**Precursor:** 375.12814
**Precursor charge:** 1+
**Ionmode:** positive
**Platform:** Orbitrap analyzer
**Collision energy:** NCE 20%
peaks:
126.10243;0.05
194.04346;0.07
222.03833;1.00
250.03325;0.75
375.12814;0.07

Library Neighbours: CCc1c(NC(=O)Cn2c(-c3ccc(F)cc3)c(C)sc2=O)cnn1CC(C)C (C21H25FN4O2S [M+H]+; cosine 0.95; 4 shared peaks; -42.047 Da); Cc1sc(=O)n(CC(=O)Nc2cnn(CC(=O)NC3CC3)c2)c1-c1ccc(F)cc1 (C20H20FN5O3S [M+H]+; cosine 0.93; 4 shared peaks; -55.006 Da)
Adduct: [M+H]+
Neutral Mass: 374.1213
Formula: C18H19FN4O2S
Smiles: n1(C)cc(NC(=O)Cn2c(-c3ccc(F)cc3)c(C)sc2=O)c(CC)n1
